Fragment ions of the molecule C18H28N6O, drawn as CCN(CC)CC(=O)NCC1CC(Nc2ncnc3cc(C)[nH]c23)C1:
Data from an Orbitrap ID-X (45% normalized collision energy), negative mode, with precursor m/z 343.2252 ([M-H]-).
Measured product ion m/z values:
mz,intensity
41.9981,14
101.0716,9
105.0454,7
129.1028,19
146.0593,9
147.0670,100
173.0827,18
213.1140,46
230.1412,3
